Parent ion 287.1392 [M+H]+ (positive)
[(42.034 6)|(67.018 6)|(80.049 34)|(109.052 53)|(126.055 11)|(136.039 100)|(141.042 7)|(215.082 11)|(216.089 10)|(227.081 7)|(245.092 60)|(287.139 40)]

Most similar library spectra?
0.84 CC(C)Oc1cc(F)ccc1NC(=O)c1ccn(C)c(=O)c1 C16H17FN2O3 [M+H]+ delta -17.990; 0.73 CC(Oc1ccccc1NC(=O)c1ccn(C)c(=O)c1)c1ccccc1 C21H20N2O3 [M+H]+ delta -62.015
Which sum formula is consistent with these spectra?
C16H18N2O3
Neutral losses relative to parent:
C3H6 (propene) to 245.092
Anyone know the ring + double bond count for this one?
9
Output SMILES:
CC(C)Oc1ccccc1NC(=O)c1ccn(C)c(=O)c1
Which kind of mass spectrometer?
Orbitrap ID-X
Energy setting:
stepped or merged NCE 20/30/60
